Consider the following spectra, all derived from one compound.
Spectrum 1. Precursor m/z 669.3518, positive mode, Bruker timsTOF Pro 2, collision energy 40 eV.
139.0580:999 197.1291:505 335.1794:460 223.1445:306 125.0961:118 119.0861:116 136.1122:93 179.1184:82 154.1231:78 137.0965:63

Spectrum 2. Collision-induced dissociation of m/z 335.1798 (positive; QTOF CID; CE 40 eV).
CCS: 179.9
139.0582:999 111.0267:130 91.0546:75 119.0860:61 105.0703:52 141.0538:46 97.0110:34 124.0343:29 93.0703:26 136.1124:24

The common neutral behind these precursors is 334.1723 from 669.3518 as [2M+H]+; 334.1725 from 335.1798 as [M+H]+.
Q: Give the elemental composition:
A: C18H26N2O2S
Q: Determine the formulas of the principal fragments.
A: from the [2M+H]+ precursor, 223.1445 C12H19N2O2+, 197.1291 C10H17N2O2+, 139.0580 C8H11S+, 125.0961 C8H13O+, 119.0861 C9H11+
Q: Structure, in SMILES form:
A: Cc1cc(C(C)NC(=O)NCC23CC2COC32CCC2)c(C)s1
